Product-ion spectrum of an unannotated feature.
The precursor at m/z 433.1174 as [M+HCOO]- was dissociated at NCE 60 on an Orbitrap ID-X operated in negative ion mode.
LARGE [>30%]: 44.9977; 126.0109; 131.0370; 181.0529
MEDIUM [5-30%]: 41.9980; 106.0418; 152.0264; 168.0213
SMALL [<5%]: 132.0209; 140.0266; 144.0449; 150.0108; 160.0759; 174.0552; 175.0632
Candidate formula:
C20H21ClN2O4
Resolved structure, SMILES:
CCOc1ccc(CC(=O)NCC2CN(c3ccc(Cl)cc3)C(=O)O2)cc1
